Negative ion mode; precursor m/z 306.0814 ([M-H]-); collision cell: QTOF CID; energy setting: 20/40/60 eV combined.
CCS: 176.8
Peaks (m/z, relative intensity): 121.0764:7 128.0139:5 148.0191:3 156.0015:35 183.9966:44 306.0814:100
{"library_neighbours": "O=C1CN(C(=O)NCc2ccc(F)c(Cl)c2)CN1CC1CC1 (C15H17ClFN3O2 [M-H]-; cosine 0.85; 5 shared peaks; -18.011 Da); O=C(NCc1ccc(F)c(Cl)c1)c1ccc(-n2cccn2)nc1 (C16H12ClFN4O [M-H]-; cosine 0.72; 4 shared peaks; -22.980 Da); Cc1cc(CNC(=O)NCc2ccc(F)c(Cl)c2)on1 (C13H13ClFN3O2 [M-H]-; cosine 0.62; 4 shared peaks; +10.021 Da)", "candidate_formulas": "C15H15ClFN3O (-0.3 ppm), C16H13N5S (-1.6 ppm), C9H17ClF3N3O3 (-7.7 ppm); 49 CHNOPSFCl formulas within 10 ppm", "formula": "C15H15ClFN3O", "groups": "amide, benzene ring, pyrazole, aryl fluoride, aryl chloride", "smiles": "Cn1nc(C(=O)NCc2ccc(F)c(Cl)c2)cc1C1CC1"}
